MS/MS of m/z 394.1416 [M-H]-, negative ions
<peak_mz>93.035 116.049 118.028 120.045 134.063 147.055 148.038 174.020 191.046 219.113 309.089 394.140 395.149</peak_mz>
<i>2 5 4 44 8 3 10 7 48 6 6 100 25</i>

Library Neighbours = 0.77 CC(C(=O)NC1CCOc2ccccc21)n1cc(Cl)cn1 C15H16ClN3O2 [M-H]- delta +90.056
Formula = C21H21N3O5
Smiles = CCCNC(=O)C1CN(C(=O)Cn2c(=O)oc3ccccc32)c2ccccc2O1
Instrument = Bruker timsTOF Pro 2
Collision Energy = 20/40/60 eV combined
Ccs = 205.5
